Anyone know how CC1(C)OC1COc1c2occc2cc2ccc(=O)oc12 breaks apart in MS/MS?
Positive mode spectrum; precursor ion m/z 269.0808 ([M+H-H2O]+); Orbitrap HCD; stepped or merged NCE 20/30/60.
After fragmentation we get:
(67.0541, 331); (89.0383, 588); (129.0334, 412); (145.0283, 522); (147.0440, 267); (157.0285, 357); (173.0235, 557); (199.0392, 261); (201.0184, 1000); (203.0341, 465); (227.0707, 300); (269.0817, 429).
